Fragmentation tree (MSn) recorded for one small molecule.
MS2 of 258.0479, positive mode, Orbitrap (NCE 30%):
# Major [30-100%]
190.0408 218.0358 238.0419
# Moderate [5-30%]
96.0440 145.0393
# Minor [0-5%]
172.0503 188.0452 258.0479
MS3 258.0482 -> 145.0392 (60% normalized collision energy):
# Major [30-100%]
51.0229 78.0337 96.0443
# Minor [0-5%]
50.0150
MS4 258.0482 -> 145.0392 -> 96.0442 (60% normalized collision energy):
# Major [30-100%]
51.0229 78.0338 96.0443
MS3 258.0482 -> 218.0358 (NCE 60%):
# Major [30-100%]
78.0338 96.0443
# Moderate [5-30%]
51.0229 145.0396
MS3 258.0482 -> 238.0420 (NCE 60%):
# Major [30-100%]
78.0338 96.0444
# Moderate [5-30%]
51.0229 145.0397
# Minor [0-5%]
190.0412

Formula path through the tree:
C10H7F3N3O2+ -(F2H2)-> C10H5FN3O2+
C10H7F3N3O2+ -(FH)-> C10H6F2N3O2+
adduct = [M+H]+
formula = C10H6F3N3O2
smiles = O=C(O)c1cnn(-c2ccccn2)c1C(F)(F)F
